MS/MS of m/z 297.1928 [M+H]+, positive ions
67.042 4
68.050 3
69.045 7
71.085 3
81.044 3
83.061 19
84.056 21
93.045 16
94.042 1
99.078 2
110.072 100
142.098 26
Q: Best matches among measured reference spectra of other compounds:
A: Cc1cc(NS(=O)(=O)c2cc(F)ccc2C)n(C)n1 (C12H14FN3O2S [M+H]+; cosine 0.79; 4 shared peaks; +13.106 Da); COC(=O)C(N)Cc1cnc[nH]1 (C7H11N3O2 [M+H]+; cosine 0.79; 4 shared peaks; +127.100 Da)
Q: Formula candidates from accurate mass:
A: C14H24N4O3 (+2.3 ppm), C14H24F4N2 (-6.9 ppm), C14H27ClF2N2 (+8.2 ppm); 13 CHNOPSFCl formulas within 10 ppm
Q: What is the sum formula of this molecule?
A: C14H24N4O3
Q: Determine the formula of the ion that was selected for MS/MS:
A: C14H25N4O3+
Q: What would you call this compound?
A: N-({[1-(2-methoxyethyl)-1H-pyrazol-3-yl]carbamoyl}methyl)-3,3-dimethylbutanamide
Q: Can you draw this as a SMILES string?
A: COCCn1ccc(NC(=O)CNC(=O)CC(C)(C)C)n1
Q: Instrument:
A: Bruker timsTOF Pro 2
Q: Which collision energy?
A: 60 eV
Q: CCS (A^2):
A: 174.0
